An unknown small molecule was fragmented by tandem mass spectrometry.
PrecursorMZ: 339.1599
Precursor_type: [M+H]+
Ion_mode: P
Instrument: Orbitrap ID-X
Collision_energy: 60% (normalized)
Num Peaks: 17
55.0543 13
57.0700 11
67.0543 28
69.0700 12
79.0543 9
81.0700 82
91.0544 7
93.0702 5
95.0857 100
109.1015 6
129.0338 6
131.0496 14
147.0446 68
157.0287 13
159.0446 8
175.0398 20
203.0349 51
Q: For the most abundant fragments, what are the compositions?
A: 203.0349 C11H7O4+; 175.0398 C10H7O3+; 81.0700 C6H9+; 67.0543 C5H7+; 55.0543 C4H7+
Q: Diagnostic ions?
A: 69.0700 = prenyl cation; 57.0700 = butyl cation
Q: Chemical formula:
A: C21H22O4
Q: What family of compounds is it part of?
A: Lipids and lipid-like molecules > Prenol lipids
Q: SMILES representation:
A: CC(C)=CCCC(C)=CCOc1c2occc2cc2ccc(=O)oc12
Q: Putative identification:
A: 8-geranyloxypsoralen
Q: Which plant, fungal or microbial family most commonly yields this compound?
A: Apiaceae
